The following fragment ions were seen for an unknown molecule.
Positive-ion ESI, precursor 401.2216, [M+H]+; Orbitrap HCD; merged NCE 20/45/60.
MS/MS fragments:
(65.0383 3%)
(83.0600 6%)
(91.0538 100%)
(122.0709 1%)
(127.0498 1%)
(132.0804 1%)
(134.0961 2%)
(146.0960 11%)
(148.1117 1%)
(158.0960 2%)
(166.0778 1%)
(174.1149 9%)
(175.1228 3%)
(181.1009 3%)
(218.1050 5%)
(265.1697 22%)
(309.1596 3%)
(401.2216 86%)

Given [M+H]+, one obtains M = 401.2216 - 1.0073 = 400.2143 Da.
formula_candidates=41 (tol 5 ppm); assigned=C26H28N2O2; error=-1.9 ppm; rdbe=14
Key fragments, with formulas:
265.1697 C18H21N2+, loss of C8H8O2
218.1050 C12H14N2O2+, loss of C14H15
175.1228 C11H15N2+, loss of C15H14O2
174.1149 C11H14N2+, loss of C15H15O2
146.0960 C10H12N+, loss of C16H17NO2
91.0538 C7H7+, loss of C19H22N2O2; benzyl/tropylium
Substructure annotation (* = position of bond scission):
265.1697 *C1CN(Cc2ccccc2)CCN1Cc1ccccc1
146.0960 *CCN(C*)Cc1ccccc1
In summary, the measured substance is c1ccccc1CN1CCN(Cc2ccccc2)CC1C(=O)OCc1ccccc1, of composition C26H28N2O2.
